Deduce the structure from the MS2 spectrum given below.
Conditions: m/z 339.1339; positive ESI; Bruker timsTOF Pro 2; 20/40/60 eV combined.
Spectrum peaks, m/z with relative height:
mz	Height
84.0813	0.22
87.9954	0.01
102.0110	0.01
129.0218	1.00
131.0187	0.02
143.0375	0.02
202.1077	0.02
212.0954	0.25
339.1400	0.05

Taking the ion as [M+H]+, the neutral mass is 339.1339 - 1.0073 = 338.1266 Da.
Elemental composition C14H19ClN6O2 (+2.4 ppm, RDBE 8), picked from 72 formulas within 10 ppm.
Key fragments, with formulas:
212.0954 C10H15ClN3+, loss of C4H5N3O2
129.0218 C5H6ClN2+, loss of C9H14N4O2
84.0813 C5H10N+, loss of C9H10ClN5O2; tetrahydropyridinium (piperidine type)
Interpreted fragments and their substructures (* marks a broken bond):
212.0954 *C1CCCN(Cc2c(Cl)cnn2C)C1
129.0218 *Cc1c(Cl)cnn1C
84.0813 *C1CCCN(*)C1
Note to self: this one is COC(=O)c1cn(C2CCCN(Cc3c(Cl)cnn3C)C2)nn1, C14H19ClN6O2.
